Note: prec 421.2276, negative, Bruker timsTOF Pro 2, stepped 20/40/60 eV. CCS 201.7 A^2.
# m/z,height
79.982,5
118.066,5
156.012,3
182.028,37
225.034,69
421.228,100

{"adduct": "[M-H]-", "formula": "C21H34N4O3S", "smiles": "C(=O)(NC(C)c1cccc(S(N)(=O)=O)c1)N1CCCN(CC2CCCCC2)CC1"}
